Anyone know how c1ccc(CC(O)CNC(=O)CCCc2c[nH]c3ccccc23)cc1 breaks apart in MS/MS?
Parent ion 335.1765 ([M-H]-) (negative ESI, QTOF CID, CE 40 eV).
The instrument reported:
m/z=184.0769; rel=100; ann=C12H10NO-
m/z=225.1041; rel=85; ann=C14H13N2O-
m/z=243.1144; rel=67; ann=C14H15N2O2-
m/z=116.0512; rel=67; ann=C8H6N-
m/z=215.1200; rel=49; ann=C13H15N2O-
m/z=156.0817; rel=41; ann=C11H10N-
m/z=142.0667; rel=33; ann=C10H8N-
m/z=130.0668; rel=26; ann=C9H8N-
m/z=91.0563; rel=25; ann=C7H7-
m/z=166.0673; rel=14; ann=C12H8N-
m/z=317.1664; rel=11; ann=C21H21N2O-
m/z=82.0301; rel=11; ann=C4H4NO-
m/z=128.0504; rel=10; ann=C9H6N-
m/z=94.0316; rel=8; ann=C5H4NO-
m/z=96.0447; rel=6; ann=C5H6NO-
m/z=186.0919; rel=4; ann=C12H12NO-
m/z=202.0875; rel=4
m/z=197.1065; rel=3
CCS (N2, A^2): 180.1
